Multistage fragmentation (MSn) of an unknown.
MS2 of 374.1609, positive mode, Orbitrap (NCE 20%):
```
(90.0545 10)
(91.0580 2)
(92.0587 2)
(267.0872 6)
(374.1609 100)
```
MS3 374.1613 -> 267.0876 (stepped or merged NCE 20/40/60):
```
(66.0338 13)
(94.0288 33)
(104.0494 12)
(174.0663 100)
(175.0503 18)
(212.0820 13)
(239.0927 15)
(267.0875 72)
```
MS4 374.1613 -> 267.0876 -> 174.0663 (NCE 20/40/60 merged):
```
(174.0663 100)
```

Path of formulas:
C21H20N5O2+ -(C7H9N)-> C14H11N4O2+
{"adduct": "[M+H]+", "formula": "C21H19N5O2", "smiles": "c1(NC(=O)c2cnc(Nc3nc4cc(C)ccc4o3)nc2C)ccccc1C"}
